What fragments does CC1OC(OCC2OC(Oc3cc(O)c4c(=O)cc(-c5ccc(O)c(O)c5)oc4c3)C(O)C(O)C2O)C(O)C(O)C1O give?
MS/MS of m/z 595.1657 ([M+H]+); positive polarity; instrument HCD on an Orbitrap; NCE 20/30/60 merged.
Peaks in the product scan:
HIGH (above 30% of base peak): 287.0554 [C15H11O6+] | MID (5-30%): 449.1080 [C21H21O11+] | LOW (below 5%): 71.0489 [C4H7O+], 85.0281 [C4H5O2+], 153.0180 [C7H5O4+]
